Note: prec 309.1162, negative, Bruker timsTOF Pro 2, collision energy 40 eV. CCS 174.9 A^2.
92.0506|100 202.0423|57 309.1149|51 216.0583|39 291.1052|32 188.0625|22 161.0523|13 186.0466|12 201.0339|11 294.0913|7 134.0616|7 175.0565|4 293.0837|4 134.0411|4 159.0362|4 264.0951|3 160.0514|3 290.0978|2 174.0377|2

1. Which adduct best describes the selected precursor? [M-H]-
2. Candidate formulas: C17H15FN4O (+1.6 ppm), C14H16F2N4O2 (-2.1 ppm), C19H18O4 (+9.6 ppm); 39 CHNOPSFCl formulas within 10 ppm
3. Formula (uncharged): C17H15FN4O
4. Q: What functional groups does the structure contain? amide; benzene ring; pyridine; imidazole; aryl fluoride
5. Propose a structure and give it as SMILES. Cc1ccc(C(=O)Nc2c(-c3ccc(F)cc3)ncn2C)cn1
